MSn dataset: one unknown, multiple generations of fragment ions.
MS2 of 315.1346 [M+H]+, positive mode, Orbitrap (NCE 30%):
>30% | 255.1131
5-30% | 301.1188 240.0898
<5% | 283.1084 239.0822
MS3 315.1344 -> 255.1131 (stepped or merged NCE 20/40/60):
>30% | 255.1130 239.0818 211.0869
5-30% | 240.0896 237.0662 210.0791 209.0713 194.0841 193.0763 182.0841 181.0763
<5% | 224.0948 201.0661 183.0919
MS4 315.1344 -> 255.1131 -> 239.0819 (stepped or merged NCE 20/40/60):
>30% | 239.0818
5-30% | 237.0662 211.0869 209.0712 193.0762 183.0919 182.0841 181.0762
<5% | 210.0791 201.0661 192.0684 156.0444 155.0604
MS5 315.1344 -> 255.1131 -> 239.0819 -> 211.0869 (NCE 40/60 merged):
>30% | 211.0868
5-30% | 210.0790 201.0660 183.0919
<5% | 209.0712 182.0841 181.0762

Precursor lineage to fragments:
C17H19N2O4+ -(C2H4O2)-> C15H15N2O2+ -(CH4)-> C14H11N2O2+ -(CO)-> C13H11N2O+
- Elemental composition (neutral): C17H18N2O4
- What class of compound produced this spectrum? Pyridoindoles
- Any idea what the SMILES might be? CCc1c(C(=O)OC)ncc2[nH]c3cc(OC)c(OC)cc3c12
- What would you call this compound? DMCM
